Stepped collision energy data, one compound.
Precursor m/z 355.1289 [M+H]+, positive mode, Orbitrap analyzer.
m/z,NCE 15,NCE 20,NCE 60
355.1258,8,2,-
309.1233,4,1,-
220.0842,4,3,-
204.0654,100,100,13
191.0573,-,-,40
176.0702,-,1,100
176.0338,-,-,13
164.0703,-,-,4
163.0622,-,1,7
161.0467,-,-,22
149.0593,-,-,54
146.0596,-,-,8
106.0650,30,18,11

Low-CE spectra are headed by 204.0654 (C11H10NO3+); high-CE spectra are headed by 176.0702 (C10H10NO2+).
1. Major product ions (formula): 204.0654 C11H10NO3+, 191.0573 C10H9NO3+, 176.0702 C10H10NO2+, 176.0338 C9H6NO3+, 161.0467 C9H7NO2+, 106.0650 C7H8N+
2. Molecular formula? C19H18N2O5
3. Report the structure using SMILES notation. COc1ccc(OC)c2[nH]c(C(=O)NC(C(=O)O)c3ccccc3)cc12
